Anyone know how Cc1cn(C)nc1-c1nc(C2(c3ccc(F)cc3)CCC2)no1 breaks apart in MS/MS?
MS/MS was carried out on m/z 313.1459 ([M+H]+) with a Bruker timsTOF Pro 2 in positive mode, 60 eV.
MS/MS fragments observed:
strong (>30%): 101.039 [C8H5+] 109.045 [C7H6F+] 121.045 [C8H6F+]
medium (5-30%): 75.024 83.030 95.030 [C6H4F+] 123.056 [C6H7N2O+] 128.063 129.045 133.045 [C9H6F+] 134.053 [C9H7F+]
weak (<5%): 74.016 122.072 127.055 129.069 [C10H9+] 146.051 147.061 [C10H8F+] 149.077 [C10H10F+]
